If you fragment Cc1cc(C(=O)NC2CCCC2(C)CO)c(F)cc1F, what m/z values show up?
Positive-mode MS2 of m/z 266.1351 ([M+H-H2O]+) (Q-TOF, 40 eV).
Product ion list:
**High (over 30%)** 155.0310 [C8H5F2O+]
**Mid (5 to 30%)** 95.0857 [C7H11+], 127.0358 [C7H5F2+], 172.0578 [C8H8F2NO+]
**Low (up to 5%)** 67.0539 [C5H7+], 101.0205
Collision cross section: 157.5
